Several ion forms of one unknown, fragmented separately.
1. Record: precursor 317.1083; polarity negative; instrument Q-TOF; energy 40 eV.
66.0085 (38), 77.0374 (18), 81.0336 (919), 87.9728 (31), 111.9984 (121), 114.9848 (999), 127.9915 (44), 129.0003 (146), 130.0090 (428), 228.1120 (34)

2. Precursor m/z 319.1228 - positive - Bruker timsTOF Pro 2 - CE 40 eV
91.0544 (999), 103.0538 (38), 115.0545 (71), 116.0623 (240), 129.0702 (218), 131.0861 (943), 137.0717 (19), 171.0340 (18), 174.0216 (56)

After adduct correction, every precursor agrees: 318.1156 from 317.1083 as [M-H]-, 318.1155 from 319.1228 as [M+H]+.
1. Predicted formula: C15H18N4O2S
2. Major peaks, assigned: from the [M-H]- precursor, 130.0090 C3H4N3OS-; 127.9915 C3H2N3OS-; 111.9984 C3H2N3S-; 81.0336 C5H5O-; 66.0085 C2N3-
3. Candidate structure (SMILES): CS(=O)c1nncn1CC(=O)NC(c1ccccc1)C1CC1
4. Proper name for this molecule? N-[cyclopropyl(phenyl)methyl]-2-(3-methanesulfinyl-4H-1,2,4-triazol-4-yl)acetamide
